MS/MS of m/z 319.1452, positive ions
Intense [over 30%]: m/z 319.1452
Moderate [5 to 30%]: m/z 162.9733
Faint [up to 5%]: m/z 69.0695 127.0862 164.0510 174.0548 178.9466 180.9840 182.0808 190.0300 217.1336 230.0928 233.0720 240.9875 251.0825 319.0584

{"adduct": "[M+H]+", "formula": "C17H19FN2O3", "precursor_ion": "C17H20FN2O3+", "smiles": "CCC1(C)COCCN1C(=O)c1cc(=O)[nH]c2ccc(F)cc12", "instrument": "Orbitrap ID-X", "collision_energy": "NCE 20"}
